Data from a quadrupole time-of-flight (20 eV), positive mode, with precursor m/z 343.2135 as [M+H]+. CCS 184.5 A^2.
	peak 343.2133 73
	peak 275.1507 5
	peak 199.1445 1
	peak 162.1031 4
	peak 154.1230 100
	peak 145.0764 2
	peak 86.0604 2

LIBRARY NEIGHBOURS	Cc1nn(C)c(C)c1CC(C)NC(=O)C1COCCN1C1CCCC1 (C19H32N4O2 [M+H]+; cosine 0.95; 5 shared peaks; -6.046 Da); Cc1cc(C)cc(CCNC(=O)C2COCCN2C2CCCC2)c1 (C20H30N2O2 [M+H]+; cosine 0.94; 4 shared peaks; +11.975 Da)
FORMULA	C19H26N4O2
SMILES	CC(NC(=O)C1COCCN1C1CCCC1)c1nc2ccccc2[nH]1
